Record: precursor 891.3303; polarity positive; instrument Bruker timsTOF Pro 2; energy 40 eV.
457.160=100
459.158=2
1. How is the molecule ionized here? [2M+Na]+
2. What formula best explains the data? C22H30N2O3S2
